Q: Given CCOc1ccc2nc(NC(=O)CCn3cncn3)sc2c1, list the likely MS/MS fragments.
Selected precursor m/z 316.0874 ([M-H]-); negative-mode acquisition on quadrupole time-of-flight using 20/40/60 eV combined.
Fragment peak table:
68.026 [52]
108.976 [3]
135.987 [46]
162.998 [73]
164.005 [37]
190.992 [32]
193.044 [18]
218.017 [93]
247.055 [56]
287.049 [85]
316.088 [100]
CCS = 178.7
